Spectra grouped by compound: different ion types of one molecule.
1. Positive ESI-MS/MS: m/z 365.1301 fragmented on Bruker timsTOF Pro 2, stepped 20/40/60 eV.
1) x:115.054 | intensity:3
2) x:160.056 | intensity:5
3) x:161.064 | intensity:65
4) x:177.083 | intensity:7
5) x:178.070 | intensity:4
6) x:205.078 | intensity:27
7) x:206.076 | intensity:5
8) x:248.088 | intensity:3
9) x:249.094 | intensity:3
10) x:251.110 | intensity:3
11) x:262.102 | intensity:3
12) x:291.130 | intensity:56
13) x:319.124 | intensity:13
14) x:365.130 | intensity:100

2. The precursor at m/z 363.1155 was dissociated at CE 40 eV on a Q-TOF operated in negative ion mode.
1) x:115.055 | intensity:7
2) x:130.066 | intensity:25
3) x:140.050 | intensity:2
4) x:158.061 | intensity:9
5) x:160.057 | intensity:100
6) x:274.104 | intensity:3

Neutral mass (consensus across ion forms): 364.1228 from 365.1301 as [M+H]+, 364.1228 from 363.1155 as [M-H]-
Formula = C21H17FN2O3
Fragments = from the [M+H]+ precursor, 319.124 C20H16FN2O+, 291.130 C19H16FN2+, 205.078 C11H10FN2O+, 177.083 C10H10FN2+, 161.064 C10H8FN+
Smiles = Cc1cc(C(=O)NC2(C(=O)O)Cc3ccccc3C2)c2ccc(F)cc2n1
